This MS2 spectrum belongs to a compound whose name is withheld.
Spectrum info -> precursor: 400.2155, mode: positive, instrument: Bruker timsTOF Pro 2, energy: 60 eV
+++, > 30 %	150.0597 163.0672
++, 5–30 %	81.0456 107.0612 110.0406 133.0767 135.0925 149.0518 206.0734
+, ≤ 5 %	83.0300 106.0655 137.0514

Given [M+H]+, one obtains M = 400.2155 - 1.0073 = 399.2082 Da.
Mass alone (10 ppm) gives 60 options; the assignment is C21H26FN5O2, error +2.9 ppm, RDBE 11.
Given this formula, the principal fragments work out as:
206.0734 C10H9FN3O+, loss of C11H18N2O
163.0672 C9H8FN2+, loss of C12H19N3O2
150.0597 C8H7FN2+, loss of C13H20N3O2
149.0518 C8H6FN2+, loss of C13H21N3O2
106.0655 C7H8N+, loss of C14H19FN4O2
The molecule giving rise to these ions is CC(C)n1nccc1C1OCCCC1C(=O)NCCc1nc2cc(F)ccc2[nH]1 (C21H26FN5O2).
